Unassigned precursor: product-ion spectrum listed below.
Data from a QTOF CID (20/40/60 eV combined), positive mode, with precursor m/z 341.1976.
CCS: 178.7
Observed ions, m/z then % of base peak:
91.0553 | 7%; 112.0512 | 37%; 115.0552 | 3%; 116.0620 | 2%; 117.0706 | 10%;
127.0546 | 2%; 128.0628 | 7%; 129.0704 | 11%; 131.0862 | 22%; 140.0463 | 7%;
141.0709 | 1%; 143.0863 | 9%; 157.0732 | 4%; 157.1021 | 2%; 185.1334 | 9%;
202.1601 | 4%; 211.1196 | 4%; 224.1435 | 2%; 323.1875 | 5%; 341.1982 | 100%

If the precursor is [M+H]+, then M = 341.1976 - 1.0073 = 340.1903 Da.
38 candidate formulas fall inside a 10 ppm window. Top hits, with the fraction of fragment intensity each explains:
C19H24N4O2 +1.2 ppm, 93%
C16H25FN4O3 -2.2 ppm, 87%
C16H28N4O2S -8.7 ppm, 90%
Chosen: C19H24N4O2. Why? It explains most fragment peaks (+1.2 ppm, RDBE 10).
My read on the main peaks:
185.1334 C14H17+, loss of C5H8N4O2
143.0863 C11H11+, loss of C8H14N4O2
131.0862 C10H11+, loss of C9H14N4O2
129.0704 C10H9+, loss of C9H16N4O2
128.0628 C10H8+, loss of C9H17N4O2
117.0706 C9H9+, loss of C10H16N4O2
112.0512 C4H6N3O+, loss of C15H19NO
Matched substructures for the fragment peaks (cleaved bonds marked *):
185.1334 *CCCC(*)C1CCCc2ccccc21
143.0863 *C(*)C1CCCc2ccccc21
131.0862 *C1CCCc2ccccc21
129.0704 *C1CCCc2ccccc21
Best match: O=c1n(C)cnn1CC(=O)N1CCCC1C1CCCc2ccccc21 [C19H24N4O2]
